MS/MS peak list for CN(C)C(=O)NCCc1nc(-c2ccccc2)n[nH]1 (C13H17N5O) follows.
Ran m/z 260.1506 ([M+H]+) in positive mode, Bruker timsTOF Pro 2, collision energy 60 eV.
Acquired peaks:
65.0390 33, 69.0453 39 = C3H5N2+, 72.0449 276 = C3H6NO+, 77.0391 604 = C6H5+, 90.0469 23, 91.0551 94, 92.0500 200, 104.0499 999,
115.0545 70, 116.0613 42, 118.0533 51, 119.0609 165, 130.0658 23, 143.0738 86, 159.0800 240, 172.0875 234 = C10H10N3+
CCS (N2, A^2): 159.0
